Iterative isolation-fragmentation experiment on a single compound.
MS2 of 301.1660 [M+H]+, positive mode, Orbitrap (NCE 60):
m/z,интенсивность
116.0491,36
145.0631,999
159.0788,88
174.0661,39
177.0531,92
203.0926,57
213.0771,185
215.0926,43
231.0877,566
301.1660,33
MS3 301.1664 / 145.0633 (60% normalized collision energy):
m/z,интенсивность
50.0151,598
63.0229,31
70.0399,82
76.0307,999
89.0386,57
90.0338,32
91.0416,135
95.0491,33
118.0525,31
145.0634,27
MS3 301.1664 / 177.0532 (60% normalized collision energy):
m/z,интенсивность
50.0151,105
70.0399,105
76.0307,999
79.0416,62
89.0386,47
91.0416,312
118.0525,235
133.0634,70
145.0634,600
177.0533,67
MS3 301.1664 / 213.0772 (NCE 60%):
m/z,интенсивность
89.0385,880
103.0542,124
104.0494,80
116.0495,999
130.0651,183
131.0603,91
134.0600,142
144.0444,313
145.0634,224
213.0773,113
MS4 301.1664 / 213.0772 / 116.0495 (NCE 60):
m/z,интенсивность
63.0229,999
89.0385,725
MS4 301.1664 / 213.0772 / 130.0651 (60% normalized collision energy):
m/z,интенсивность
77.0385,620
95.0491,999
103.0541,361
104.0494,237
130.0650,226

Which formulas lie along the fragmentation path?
C16H21N4O2+, minus C8H14NO2 gives C8H7N3+
C16H21N4O2+, minus C5H12O gives C11H9N4O+, minus C3H3N3O gives C8H6N+
C16H21N4O2+, minus C5H12O gives C11H9N4O+, minus C2HN3O gives C9H8N+
1. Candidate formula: C16H20N4O2
2. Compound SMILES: CCC1(C)COCCN1C(=O)c1ccc(-n2cnnc2)cc1
